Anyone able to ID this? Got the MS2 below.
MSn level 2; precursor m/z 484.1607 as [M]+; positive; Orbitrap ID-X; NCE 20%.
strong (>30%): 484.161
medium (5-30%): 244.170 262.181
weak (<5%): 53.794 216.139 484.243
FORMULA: C26H30NO4S2+
CLASS: Quinuclidines
NAME: Aclidinium
SMILES: O=C(OC1C[N+]2(CCCOc3ccccc3)CCC1CC2)C(O)(c1cccs1)c1cccs1
